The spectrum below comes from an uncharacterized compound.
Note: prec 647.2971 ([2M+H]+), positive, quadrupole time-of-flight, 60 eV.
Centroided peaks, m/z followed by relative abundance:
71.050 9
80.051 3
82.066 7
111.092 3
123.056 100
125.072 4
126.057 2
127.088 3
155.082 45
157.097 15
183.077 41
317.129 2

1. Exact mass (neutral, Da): 323.1457
2. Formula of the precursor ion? C26H41F6N6O6+
3. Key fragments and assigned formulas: 157.097 C7H13N2O2+; 155.082 C7H11N2O2+; 127.088 C6H11N2O+; 111.092 C6H11N2+; 82.066 C5H8N+; 71.050 C4H7O+
4. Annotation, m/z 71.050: C4H7O+
5. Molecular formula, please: C13H20F3N3O3
6. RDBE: 4
7. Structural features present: lactam, urea, piperidine, morpholine, trifluoromethyl
8. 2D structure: C1CC2OCC(=O)NC2CN1C(=O)NC(C(C)C)C(F)(F)F
